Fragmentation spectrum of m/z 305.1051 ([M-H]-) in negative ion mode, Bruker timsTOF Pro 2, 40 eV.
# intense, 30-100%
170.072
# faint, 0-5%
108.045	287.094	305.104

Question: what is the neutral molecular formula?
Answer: C17H14N4O2
Question: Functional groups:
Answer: amide, benzene ring, pyridine, pyrimidine
Question: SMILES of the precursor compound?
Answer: Cc1ccc(C(=O)Nc2ccc(-c3cncnc3)cc2)c(=O)[nH]1
Question: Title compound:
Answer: 6-methyl-2-oxo-N-[4-(pyrimidin-5-yl)phenyl]-1,2-dihydropyridine-3-carboxamide
